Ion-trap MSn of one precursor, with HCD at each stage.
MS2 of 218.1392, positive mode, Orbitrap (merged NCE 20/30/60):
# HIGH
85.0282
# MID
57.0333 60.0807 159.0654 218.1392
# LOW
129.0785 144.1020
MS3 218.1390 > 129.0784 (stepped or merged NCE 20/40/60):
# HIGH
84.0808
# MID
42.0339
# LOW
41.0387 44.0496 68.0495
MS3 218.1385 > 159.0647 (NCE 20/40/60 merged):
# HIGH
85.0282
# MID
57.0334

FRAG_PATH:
C10H20NO4+ -(C4H9O2)-> C6H11NO2+
C10H20NO4+ -(C3H9N)-> C7H11O4+
adduct: [M]+
formula: C10H20NO4+
np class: Fatty acids / Fatty esters / Fatty acyl carnitines
smiles: CCC(=O)OC(CC(=O)O)C[N+](C)(C)C
name: Propionyl-L-Carnitine
